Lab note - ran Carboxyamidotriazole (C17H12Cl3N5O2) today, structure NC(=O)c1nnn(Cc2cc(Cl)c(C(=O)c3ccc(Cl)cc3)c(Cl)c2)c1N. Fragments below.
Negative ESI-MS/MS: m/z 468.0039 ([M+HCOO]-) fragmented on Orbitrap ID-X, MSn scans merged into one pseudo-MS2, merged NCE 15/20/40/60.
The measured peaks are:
mz=421.997 int=100, mz=110.036 int=49, mz=350.985 int=16, mz=315.008 int=7, mz=41.998 int=6, mz=40.019 int=6, mz=83.025 int=6, mz=65.998 int=6, mz=358.014 int=4, mz=378.991 int=4, mz=68.014 int=3, mz=351.967 int=3, mz=282.948 int=2, mz=67.030 int=2
